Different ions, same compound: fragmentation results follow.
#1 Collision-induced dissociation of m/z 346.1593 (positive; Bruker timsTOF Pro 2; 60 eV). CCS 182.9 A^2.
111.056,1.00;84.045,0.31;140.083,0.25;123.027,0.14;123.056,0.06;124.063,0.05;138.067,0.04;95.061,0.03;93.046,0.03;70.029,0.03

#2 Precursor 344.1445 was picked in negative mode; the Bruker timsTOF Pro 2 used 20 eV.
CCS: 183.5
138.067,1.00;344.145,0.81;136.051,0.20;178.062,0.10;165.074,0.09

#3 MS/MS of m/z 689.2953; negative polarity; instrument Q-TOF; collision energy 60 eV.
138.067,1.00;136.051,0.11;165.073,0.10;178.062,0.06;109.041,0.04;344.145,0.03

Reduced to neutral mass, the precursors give 345.1520 from 346.1593 as [M+H]+, 345.1518 from 344.1445 as [M-H]-, 345.1513 from 689.2953 as [2M-H]-.
What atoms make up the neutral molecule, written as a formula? C18H23N3O2S. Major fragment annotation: from the [M+H]+ precursor, 140.083 C6H10N3O+; 124.063 C6H8N2O+; 123.056 C6H7N2O+; 123.027 C7H7S+; 111.056 C5H7N2O+. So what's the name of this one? 2-[(4-tert-butylphenyl)sulfanyl]-N-[(4-methyl-6-oxo-1,6-dihydropyrimidin-2-yl)methyl]acetamide. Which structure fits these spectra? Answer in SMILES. Cc1cc(=O)[nH]c(CNC(=O)CSc2ccc(C(C)(C)C)cc2)n1.
